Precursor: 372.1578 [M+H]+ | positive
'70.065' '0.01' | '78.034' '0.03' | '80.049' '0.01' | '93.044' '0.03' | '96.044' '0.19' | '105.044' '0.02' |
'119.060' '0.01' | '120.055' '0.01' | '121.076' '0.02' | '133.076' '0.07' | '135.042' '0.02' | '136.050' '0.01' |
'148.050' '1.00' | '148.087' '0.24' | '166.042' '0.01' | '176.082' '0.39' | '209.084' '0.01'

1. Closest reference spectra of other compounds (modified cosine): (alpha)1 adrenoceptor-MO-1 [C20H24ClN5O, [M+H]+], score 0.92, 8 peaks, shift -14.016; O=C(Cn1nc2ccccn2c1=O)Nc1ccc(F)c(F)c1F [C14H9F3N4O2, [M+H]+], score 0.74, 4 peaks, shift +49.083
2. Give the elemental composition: C19H22ClN5O
3. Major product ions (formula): 176.082 C9H10N3O+, 148.087 C8H10N3+, 148.050 C7H6N3O+
4. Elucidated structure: O=c1n(CCCN2CCN(c3cccc(Cl)c3)CC2)nc2ccccn12
5. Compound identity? trazodone
6. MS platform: Orbitrap ID-X
7. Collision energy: 60% (normalized)
